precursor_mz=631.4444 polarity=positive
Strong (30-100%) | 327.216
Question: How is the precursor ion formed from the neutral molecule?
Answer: [2M+Na]+
Question: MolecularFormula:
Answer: C17H28N4O
Question: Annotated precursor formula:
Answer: C34H56N8NaO2+
Question: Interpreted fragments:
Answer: 327.216 C17H28N4NaO+
Question: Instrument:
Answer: Bruker timsTOF Pro 2
Question: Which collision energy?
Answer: 40 eV
Question: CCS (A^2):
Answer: 244.8
